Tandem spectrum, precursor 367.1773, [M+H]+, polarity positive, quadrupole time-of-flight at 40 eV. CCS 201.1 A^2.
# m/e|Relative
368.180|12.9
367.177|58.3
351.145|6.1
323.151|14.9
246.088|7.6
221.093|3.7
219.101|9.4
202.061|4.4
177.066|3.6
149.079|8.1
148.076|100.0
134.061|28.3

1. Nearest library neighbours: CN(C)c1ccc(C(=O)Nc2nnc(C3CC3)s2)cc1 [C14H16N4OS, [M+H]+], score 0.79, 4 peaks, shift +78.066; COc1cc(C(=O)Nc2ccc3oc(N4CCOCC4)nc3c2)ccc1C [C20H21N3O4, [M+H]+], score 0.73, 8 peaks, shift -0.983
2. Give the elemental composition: C20H22N4O3
3. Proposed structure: CN(C)c1ccc(C(=O)Nc2ccc3oc(N4CCOCC4)nc3c2)cc1
